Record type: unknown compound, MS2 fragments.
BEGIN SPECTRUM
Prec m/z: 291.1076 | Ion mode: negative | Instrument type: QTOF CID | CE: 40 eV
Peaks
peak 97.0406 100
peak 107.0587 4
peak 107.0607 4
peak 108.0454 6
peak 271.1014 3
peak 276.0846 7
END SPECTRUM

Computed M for [M-H]-: 291.1076 + 1.0073 = 292.1149
10 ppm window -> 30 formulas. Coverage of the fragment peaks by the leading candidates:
C11H15F3N4O2 +0.6 ppm, 100%
C9H12N10O2 +1.4 ppm, 98%
C13H16N4O4 -7.8 ppm, 98%
In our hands C11H15F3N4O2 and C9H12N10O2 covered the product ions equally; we went with C11H15F3N4O2 (+0.6 ppm, RDBE 5).
Fragment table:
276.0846 C10H11F3N4O2-, loss of a methyl radical (CH3)
108.0454 C6H6NO-, loss of C5H8F3N3O
107.0607 C6H7N2-, loss of C5H7F3N2O2
97.0406 C4H5N2O-, loss of C7H9F3N2O
Fragment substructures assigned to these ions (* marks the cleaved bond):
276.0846 *n1cc(C(=O)NC2CCN(CC(F)(F)F)C2)[nH]c1=O
97.0406 *c1cn(C)c(=O)[nH]1
It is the C11H15F3N4O2 compound drawn as Cn1cc(C(=O)NC2CCN(CC(F)(F)F)C2)[nH]c1=O.
